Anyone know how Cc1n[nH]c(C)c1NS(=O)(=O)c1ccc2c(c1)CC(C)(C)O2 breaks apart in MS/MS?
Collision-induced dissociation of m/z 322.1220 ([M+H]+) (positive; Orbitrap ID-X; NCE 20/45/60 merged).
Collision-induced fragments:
(70.0522, 100)
(322.1219, 88) [C15H20N3O3S+]
(110.0709, 56) [C5H8N3+]
(42.0337, 50)
(111.0787, 26) [C5H9N3+]
(43.0415, 18)
(144.0441, 11)
(195.0470, 11) [C10H11O2S+]
(118.0647, 5)
(193.0064, 3)
(69.0443, 3)
(146.0723, 2)
